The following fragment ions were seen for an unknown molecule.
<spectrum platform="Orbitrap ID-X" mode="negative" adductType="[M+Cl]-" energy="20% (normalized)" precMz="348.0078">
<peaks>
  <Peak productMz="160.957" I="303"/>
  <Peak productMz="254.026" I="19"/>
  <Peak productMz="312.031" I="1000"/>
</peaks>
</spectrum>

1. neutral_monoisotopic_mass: 313.0385
2. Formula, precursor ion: C13H13Cl3N3O2-
3. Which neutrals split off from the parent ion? ClH (hydrogen chloride) to 312.031
4. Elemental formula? C13H13Cl2N3O2
5. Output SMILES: c1(Cl)cc(Cl)ccc1OCC(=O)Nc1cc(C)nn1C
